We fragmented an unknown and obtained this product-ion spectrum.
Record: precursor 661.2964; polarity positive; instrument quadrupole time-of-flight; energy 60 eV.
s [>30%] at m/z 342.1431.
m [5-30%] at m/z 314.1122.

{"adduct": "[2M+Na]+", "neutral_mass": "319.1532", "formula": "C16H21N3O4", "rdbe": "8", "smiles": "CCOC(=O)c1ccc(CNC(=O)c2cc(C(C)C)n(C)n2)o1"}
